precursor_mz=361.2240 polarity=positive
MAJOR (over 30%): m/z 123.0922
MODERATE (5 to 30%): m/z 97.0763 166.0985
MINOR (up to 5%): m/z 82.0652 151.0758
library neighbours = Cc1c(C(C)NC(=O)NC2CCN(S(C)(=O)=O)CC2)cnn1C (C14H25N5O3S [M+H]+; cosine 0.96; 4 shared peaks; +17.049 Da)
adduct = [M+H]+
neutral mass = 360.2161
candidate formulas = C12H28N10OS (-0.3 ppm), C11H30ClFN8O2 (+0.8 ppm), C19H28N4O3 (+1.6 ppm), C17H30F2N4S (+2.2 ppm), C15H32F3N2O2P (+3.8 ppm); 29 CHNOPSFCl formulas within 10 ppm
formula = C19H28N4O3
fragments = 166.0985 C8H12N3O+, 123.0922 C7H11N2+, 97.0763 C5H9N2+
groups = methoxy, urea, benzene ring, pyrazole
smiles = COc1ccc(CCCNC(=O)NC(C)c2cnn(C)c2C)cc1OC
name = 1-[3-(3,4-dimethoxyphenyl)propyl]-3-[1-(1,5-dimethyl-1H-pyrazol-4-yl)ethyl]urea
instrument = Bruker timsTOF Pro 2
collision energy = 40 eV
ccs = 176.5
